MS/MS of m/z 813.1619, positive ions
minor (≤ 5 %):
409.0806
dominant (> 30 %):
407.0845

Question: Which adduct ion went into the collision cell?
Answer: [2M+H]+
Question: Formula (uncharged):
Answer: C17H18N4O4S2
Question: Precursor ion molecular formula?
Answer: C34H37N8O8S4+
Question: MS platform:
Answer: Bruker timsTOF Pro 2
Question: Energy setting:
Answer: 40 eV
Question: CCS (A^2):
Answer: 250.9
